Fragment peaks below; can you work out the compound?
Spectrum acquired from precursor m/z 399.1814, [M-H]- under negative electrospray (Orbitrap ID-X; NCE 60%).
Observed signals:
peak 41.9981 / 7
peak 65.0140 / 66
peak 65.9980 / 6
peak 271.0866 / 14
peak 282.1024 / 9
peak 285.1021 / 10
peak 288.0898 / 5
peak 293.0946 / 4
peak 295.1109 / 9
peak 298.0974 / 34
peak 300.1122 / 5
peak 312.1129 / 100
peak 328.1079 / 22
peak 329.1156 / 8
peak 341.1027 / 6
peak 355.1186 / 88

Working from [M-H]-: M = 399.1814 + 1.0073 = 400.1887 Da.
How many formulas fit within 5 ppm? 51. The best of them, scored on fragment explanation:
C16H28N6O4S -1.5 ppm, 99%
C14H22F2N10O2 -2.1 ppm, 99%
C24H24N4O2 -3.1 ppm, 100%
Fragments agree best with C24H24N4O2, which has 15 rings plus double bonds and a -3.1 ppm error.
MS2 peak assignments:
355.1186 C21H15N4O2-, loss of C3H8
329.1156 C20H15N3O2-, loss of C4H8N
328.1079 C20H14N3O2-, loss of C4H9N
312.1129 C20H14N3O-, loss of C4H9NO
285.1021 C19H13N2O-, loss of C5H10N2O
282.1024 C19H12N3-, loss of C5H11NO2
271.0866 C18H11N2O-, loss of C6H12N2O
65.9980 C3NO-, loss of C21H23N3O
65.0140 C3HN2-, loss of C21H22N2O2
Which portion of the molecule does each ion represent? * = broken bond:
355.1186 *C1(c2cc(CO)cc(-c3ccccc3)c2)C(C#N)=C(N)Oc2n[nH]c(C)c21
329.1156 *C1=C(N)Oc2n[nH]c(C)c2C1(*)c1cc(CO)cc(-c2ccccc2)c1
328.1079 *C1=C(N)Oc2n[nH]c(C)c2C1(*)c1cc(CO)cc(-c2ccccc2)c1
65.0140 *C(N)=C(*)C#N
These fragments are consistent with SHIN1, C24H24N4O2 (Cc1[nH]nc2c1C(c1cc(CO)cc(-c3ccccc3)c1)(C(C)C)C(C#N)=C(N)O2).
